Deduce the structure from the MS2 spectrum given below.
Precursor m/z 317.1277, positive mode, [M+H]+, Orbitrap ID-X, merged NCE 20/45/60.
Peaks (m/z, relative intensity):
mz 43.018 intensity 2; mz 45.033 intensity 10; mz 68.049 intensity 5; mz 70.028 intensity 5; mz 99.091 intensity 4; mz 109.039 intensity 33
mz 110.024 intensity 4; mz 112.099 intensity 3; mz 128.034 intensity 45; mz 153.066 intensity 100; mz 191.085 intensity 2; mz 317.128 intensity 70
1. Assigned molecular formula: C12H20N4O4S
2. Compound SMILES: Cc1cc(C(=O)NCCN2CCN(S(C)(=O)=O)CC2)no1
